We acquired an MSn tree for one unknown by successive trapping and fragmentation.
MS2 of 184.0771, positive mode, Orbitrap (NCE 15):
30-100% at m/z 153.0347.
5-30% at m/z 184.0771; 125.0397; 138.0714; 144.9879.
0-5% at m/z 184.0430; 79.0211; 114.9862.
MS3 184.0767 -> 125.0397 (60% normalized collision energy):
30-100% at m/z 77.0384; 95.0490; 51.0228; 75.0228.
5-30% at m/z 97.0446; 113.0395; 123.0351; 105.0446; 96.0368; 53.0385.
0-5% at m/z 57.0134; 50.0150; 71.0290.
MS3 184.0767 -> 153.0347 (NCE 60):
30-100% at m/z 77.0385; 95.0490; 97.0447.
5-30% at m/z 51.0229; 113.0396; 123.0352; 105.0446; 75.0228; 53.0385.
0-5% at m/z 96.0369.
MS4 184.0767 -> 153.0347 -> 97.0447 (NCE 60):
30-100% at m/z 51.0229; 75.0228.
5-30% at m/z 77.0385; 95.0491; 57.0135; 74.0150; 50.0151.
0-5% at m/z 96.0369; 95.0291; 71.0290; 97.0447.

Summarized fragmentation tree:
C9H11FNO2+ -(C2H5NO)-> C7H6FO+
C9H11FNO2+ -(CH5N)-> C8H6FO2+ -(C2O2)-> C6H6F+
adduct: [M+H]+
formula: C9H10FNO2
smiles: CNC(C(=O)O)c1ccc(F)cc1
